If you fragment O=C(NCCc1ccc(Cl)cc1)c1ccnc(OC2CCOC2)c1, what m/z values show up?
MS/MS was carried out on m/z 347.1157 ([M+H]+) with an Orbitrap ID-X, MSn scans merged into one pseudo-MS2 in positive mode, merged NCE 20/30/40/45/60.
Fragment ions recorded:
ProductMz,Intensity,label
277.0739,1.00,C14H14ClN2O2+
95.0364,0.79,
103.0541,0.48,C8H7+
139.0308,0.47,C8H8Cl+
77.0384,0.33,C6H5+
139.0503,0.32,C6H7N2O2+
94.0286,0.23,C5H4NO+
122.0234,0.23,C6H4NO2+
95.0490,0.17,
347.1148,0.13,C18H20ClN2O3+
51.0229,0.13,C4H3+
123.0312,0.10,
56.0494,0.10,C3H6N+
67.0177,0.09,C4H3O+
71.0487,0.08,C4H7O+
96.0442,0.08,C5H6NO+
78.0337,0.07,C5H4N+
104.0619,0.07,C8H8+
78.0463,0.07,C6H6+
